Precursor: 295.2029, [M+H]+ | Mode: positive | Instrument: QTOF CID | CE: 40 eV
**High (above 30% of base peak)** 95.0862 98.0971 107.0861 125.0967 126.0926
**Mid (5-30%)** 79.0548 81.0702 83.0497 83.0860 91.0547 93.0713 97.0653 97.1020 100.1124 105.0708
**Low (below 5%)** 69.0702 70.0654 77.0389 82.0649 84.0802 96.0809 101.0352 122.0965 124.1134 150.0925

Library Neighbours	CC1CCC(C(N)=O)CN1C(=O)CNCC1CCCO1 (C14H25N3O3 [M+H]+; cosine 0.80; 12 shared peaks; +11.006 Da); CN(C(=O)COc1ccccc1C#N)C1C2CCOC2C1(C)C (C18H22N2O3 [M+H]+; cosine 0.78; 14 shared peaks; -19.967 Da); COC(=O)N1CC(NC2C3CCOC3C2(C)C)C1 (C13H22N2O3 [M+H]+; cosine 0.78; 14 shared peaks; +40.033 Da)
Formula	C16H26N2O3
Fragments	126.0926 C7H12NO+, 125.0967 C8H13O+, 107.0861 C8H11+, 98.0971 C6H12N+, 95.0862 C7H11+
Groups	amide, pyrrolidine
Smiles	CCC1CCCN1C(=O)C(=O)NC1C2CCOC2C1(C)C
Name	N-{7,7-dimethyl-2-oxabicyclo[3.2.0]heptan-6-yl}-2-(2-ethylpyrrolidin-1-yl)-2-oxoacetamide
